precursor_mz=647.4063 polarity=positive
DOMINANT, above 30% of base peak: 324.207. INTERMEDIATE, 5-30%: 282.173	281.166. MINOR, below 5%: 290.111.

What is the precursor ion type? [2M+H]+. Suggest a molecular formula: C20H25N3O. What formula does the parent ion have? C40H51N6O2+. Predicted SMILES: CN1CCC2(CCCN2C(=O)Cc2cccc3ncccc23)CC1. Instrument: Bruker timsTOF Pro 2. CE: stepped 20/40/60 eV. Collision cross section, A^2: 241.1.
